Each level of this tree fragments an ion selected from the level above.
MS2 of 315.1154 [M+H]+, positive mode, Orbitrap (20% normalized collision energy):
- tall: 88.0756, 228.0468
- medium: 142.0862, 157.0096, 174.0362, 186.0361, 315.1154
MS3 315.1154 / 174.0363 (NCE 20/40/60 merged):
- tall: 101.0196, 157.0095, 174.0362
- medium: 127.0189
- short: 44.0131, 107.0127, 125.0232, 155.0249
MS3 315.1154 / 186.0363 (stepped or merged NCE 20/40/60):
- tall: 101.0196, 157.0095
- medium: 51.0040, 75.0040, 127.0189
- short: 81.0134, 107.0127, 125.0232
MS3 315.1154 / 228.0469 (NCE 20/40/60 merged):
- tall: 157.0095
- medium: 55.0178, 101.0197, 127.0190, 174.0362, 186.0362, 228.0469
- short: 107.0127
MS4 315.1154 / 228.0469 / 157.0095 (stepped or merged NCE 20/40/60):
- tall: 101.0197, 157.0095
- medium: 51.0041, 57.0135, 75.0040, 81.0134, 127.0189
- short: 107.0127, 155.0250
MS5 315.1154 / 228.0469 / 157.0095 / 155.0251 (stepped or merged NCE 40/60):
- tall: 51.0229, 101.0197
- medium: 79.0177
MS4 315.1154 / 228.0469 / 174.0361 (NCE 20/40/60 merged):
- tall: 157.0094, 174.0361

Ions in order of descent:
C14H17F2N2O4+, minus C7H11NO2 gives C7H6F2NO2+
C14H17F2N2O4+, minus C6H11NO2 gives C8H6F2NO2+
C14H17F2N2O4+, minus C4H9NO gives C10H8F2NO3+, minus C3H5NO gives C7H3F2O2+
C14H17F2N2O4+, minus C4H9NO gives C10H8F2NO3+, minus C3H2O gives C7H6F2NO2+
Q: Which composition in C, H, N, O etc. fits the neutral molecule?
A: C14H16F2N2O4
Q: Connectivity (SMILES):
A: c1(F)ccc(O)c(F)c1C(=O)NCCC(=O)N1CCOCC1
